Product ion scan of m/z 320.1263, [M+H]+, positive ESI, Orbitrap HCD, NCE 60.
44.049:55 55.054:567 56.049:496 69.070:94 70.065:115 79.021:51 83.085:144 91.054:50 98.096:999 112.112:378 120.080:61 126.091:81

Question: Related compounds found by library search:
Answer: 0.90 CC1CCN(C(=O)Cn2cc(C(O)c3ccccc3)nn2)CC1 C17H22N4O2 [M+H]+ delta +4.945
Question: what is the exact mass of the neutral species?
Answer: 319.1200
Question: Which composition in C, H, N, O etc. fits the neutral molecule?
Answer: C15H18ClN5O
Question: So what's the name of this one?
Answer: 1-{[5-(4-chlorophenyl)-1H-tetraazol-1-yl]acetyl}-4-methylpiperidine
Question: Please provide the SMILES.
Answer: CC1CCN(C(=O)Cn2nnnc2-c2ccc(Cl)cc2)CC1
